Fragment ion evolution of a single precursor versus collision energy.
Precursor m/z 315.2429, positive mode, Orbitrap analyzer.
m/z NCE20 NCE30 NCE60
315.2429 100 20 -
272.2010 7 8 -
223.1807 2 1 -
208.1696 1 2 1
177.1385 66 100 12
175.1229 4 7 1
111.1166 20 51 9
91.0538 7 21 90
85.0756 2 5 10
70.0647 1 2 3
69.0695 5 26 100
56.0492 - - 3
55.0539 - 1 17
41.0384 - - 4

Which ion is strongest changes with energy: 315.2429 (C20H31N2O+) at the low end, 69.0695 (C5H9+) at the high end.
{"adduct": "[M+H]+", "fragments": "177.1385 C11H17N2+, 111.1166 C8H15+, 91.0538 C7H7+, 85.0756 C4H9N2+, 69.0695 C5H9+, 55.0539 C4H7+", "formula": "C20H30N2O", "smiles": "CCC1CCC(C(=O)N2CCN(Cc3ccccc3)CC2)CC1"}
